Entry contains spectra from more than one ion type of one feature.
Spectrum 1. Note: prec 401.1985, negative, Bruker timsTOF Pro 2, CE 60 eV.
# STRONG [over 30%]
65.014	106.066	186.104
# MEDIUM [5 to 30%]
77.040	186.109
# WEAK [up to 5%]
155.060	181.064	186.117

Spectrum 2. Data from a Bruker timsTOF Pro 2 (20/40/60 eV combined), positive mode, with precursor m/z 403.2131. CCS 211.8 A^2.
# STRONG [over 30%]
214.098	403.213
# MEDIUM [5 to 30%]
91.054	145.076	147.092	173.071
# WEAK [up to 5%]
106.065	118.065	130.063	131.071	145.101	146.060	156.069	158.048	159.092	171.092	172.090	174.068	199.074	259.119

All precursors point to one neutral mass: 402.2058 from 401.1985 as [M-H]-, 402.2058 from 403.2131 as [M+H]+.
FORMULA: C24H26N4O2
FRAGMENTS: from the [M+H]+ precursor, 214.098 C12H12N3O+; 173.071 C10H9N2O+; 147.092 C9H11N2+; 145.076 C9H9N2+; 91.054 C7H7+
SMILES: Cc1ccc(-n2nc(C)cc2NC(=O)C(=O)NC(c2ccccc2)C2CCC2)cc1
